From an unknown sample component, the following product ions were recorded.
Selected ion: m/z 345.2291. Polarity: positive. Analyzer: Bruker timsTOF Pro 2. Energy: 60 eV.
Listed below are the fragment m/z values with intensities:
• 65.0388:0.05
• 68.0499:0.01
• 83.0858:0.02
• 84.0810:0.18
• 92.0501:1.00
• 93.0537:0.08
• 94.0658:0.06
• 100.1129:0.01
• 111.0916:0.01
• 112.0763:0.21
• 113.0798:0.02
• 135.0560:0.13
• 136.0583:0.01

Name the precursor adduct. [M+H]+
Candidate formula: C19H28N4O2
Can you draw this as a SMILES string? O=C(NC1CCCCC1)C1CCN(C(=O)NCc2ccccn2)CC1
